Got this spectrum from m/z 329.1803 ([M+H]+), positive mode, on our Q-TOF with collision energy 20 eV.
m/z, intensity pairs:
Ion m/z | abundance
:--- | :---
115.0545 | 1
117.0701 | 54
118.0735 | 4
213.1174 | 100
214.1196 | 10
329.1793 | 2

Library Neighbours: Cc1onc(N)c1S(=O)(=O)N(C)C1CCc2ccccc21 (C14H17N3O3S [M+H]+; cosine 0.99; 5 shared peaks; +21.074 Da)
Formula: C18H24N4S
Groups: tertiary amine, benzene ring
Smiles: CCc1nsc(N2CCCN(C3CCc4ccccc43)CC2)n1
Name: 1-(2,3-dihydro-1H-inden-1-yl)-4-(3-ethyl-1,2,4-thiadiazol-5-yl)-1,4-diazepane
